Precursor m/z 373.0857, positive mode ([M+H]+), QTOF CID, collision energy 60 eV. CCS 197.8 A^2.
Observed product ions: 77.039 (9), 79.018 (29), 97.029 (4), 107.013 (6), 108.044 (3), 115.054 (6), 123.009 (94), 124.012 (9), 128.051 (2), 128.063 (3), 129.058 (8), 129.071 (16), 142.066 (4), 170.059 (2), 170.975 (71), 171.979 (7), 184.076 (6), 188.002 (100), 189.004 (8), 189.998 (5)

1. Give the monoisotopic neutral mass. 372.0780
2. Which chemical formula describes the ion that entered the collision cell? C18H17N2O5S+
3. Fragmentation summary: 188.002 C6H6NO4S+, 184.076 C12H10NO+, 170.975 C6H3O4S+, 107.013 C6H3O2+, 79.018 C5H3O+, 77.039 C6H5+
4. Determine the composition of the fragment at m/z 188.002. C6H6NO4S+
5. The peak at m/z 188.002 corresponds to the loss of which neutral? C12H11NO
6. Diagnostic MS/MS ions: 77.039 = phenyl
7. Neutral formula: C18H16N2O5S
8. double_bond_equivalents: 12
9. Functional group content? amide, sulfonamide, benzene ring, furan
10. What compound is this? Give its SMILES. O=S(N)(=O)c1cc(C(=O)Nc2ccc(Oc3ccccc3)cc2)oc1C
